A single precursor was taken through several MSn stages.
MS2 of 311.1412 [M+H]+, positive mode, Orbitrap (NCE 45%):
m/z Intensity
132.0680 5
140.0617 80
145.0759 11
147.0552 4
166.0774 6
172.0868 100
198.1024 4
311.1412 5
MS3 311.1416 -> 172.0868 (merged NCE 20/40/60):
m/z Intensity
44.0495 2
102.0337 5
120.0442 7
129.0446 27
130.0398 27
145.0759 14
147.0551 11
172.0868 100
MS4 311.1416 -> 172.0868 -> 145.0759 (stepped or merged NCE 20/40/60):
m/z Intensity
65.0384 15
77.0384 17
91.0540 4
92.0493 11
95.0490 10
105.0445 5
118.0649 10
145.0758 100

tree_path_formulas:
C16H16FN6+ -(C6H6FN3)-> C10H10N3+ -(CHN)-> C9H9N2+
{"formula": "C16H15FN6", "smiles": "Fc1cnc(N2CCN(c3cnc4ccccc4n3)CC2)nc1"}
